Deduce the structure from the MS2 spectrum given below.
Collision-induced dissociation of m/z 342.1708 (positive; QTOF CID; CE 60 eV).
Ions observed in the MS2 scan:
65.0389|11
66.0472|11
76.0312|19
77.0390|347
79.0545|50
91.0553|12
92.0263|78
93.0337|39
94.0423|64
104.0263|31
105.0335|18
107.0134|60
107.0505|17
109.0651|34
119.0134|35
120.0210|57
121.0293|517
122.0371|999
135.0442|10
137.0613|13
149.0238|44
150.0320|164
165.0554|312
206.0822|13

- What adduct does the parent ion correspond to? [M+H]+
- Elemental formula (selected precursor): C20H24NO4+
- To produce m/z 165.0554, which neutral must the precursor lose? C11H15NO
- Diagnostic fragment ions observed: 77.0390 = phenyl
- Deduce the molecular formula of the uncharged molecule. C20H23NO4
- Which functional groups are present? amide; methoxy; benzene ring; piperidine
- Which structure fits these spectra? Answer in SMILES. COc1cccc(C(=O)N2CCC(Oc3ccccc3)CC2)c1OC
- Compound: 1-(2,3-dimethoxybenzoyl)-4-phenoxypiperidine
